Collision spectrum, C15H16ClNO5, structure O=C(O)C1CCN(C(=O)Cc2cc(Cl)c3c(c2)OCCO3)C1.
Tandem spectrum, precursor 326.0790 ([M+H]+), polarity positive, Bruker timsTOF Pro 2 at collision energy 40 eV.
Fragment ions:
- (183.022,100) (C9H8ClO2+)
- (98.061,21) (C5H8NO+)
- (116.071,13) (C5H10NO2+)
- (155.027,7) (C8H8ClO+)
- (157.006,5) (C7H6ClO2+)
- (91.055,3) (C7H7+)
- (165.011,3) (C9H6ClO+)
CCS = 176.6
